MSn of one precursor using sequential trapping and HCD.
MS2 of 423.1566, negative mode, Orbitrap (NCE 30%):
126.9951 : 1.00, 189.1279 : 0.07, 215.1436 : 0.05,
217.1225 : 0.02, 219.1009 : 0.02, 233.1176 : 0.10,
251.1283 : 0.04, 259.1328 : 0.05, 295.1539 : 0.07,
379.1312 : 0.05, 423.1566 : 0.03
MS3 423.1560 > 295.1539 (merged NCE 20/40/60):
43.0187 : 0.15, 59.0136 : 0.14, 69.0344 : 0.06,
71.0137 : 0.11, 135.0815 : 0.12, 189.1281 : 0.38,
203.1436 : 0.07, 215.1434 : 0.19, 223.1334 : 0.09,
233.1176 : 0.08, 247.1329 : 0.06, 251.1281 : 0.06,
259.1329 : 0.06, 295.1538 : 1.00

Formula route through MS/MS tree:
C22H28ClO6- -(C6H5ClO)-> C16H23O5-
{"adduct": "[M-H]-", "formula": "C22H29ClO6", "smiles": "O=C(O)CCCC=CCC1C(O)CC(O)C1C=CC(O)COc1cccc(Cl)c1", "name": "cloprostenol"}
